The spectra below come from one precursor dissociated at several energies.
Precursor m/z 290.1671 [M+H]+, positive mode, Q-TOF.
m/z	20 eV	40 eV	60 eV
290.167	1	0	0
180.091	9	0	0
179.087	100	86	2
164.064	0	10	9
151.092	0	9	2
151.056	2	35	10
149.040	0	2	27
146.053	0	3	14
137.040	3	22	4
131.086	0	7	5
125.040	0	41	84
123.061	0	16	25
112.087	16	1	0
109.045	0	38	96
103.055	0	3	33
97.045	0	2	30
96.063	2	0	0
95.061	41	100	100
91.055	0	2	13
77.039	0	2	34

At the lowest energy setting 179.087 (C11H12FO+) is the base peak; at the highest, 95.061 (C5H7N2+) is.
Question: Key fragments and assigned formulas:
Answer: 179.087 C11H12FO+, 151.056 C9H8FO+, 149.040 C9H6FO+, 146.053 C10H7F+, 137.040 C8H6FO+, 125.040 C7H6FO+, 123.061 C8H8F+, 112.087 C5H10N3+
Question: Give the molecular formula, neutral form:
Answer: C16H20FN3O
Question: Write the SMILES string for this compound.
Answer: Cn1cnc(CNC2CC(C)(C)Oc3ccc(F)cc32)c1
